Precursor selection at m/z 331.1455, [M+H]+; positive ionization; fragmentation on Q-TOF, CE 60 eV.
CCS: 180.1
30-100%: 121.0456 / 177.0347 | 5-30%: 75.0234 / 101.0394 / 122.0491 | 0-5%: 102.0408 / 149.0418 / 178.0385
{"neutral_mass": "330.1380", "precursor_ion": "C18H20FN2O3+", "fragments": "177.0347 C10H6FO2+, 121.0456 C8H6F+, 75.0234 C6H3+", "formula": "C18H19FN2O3", "rdbe": "10", "groups": "amide, lactam, benzene ring, piperidine, furan, aryl fluoride", "smiles": "Cc1ccc(F)c2oc(C(=O)N3CCCC4C(=O)N(C)CC43)cc12"}
